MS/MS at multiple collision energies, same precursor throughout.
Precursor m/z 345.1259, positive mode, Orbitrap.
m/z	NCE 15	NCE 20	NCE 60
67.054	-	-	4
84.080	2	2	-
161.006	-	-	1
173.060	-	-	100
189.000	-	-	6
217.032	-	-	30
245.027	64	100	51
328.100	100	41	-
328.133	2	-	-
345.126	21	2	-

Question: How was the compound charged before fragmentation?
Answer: [M+H]+
Question: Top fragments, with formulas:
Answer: 328.100 C18H18NO3S+; 245.027 C13H9O3S+; 217.032 C12H9O2S+
Question: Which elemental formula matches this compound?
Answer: C18H20N2O3S
Question: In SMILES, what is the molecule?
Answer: NC(CNC(=O)c1ccc(-c2ccc3c(c2)OCCO3)s1)C1CC1
